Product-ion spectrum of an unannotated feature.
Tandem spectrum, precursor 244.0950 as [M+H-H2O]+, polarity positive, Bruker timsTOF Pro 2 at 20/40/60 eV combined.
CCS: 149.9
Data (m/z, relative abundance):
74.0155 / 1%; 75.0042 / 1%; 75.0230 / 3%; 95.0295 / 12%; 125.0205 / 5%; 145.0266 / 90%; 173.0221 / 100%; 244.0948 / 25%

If [M+H-H2O]+ is correct, the neutral compound is 244.0950 + 17.0033 = 261.0983 Da.
Formula: C12H14F3NO2, +2.4 ppm, RDBE 5 (one of 18 candidates at 10 ppm).
Taking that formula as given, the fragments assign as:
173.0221 C8H4F3O+, loss of C4H9N
145.0266 C7H4F3+, loss of C5H9NO
Bond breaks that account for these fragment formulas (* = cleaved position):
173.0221 *C(=O)c1ccc(C(F)(F)F)cc1
145.0266 *c1ccc(C(F)(F)F)cc1
Answer: C12H14F3NO2, CC(C)(O)CNC(=O)c1ccc(C(F)(F)F)cc1
